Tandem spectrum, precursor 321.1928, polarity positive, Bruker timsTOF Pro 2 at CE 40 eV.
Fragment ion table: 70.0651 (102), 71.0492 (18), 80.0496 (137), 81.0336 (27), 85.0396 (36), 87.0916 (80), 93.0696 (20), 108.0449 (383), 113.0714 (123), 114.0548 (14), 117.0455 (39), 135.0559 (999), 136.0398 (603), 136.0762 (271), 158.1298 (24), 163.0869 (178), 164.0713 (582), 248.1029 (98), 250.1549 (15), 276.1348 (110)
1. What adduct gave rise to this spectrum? [M+H]+
2. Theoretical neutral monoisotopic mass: 320.1848
3. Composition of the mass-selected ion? C16H25N4O3+
4. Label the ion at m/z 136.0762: C8H10NO+
5. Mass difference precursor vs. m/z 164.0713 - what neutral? C7H15N3O
6. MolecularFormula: C16H24N4O3
7. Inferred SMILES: CCNC(=O)N1CCC(NC(=O)Cc2cccc(OCC)n2)C1
